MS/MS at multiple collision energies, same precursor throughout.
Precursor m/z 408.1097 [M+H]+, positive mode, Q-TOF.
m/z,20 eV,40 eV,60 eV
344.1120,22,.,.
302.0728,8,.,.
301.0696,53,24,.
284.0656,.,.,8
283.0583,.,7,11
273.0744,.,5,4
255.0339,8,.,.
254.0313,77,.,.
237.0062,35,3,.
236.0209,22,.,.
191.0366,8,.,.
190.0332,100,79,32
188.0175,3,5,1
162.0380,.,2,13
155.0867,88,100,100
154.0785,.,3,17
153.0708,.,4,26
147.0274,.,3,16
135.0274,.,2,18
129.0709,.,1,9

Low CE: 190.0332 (C10H8NOS+) most intense. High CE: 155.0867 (C12H11+) most intense.
Q: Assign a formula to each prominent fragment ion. 344.1120 C22H18NOS+; 301.0696 C20H13OS+; 254.0313 C11H12NO2S2+; 237.0062 C11H9O2S2+; 236.0209 C11H10NOS2+; 190.0332 C10H8NOS+; 162.0380 C9H8NS+; 155.0867 C12H11+. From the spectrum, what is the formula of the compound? C23H21NO2S2. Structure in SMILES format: CC(NC(=O)c1sc2ccccc2c1CS(C)=O)c1ccc2ccccc2c1.
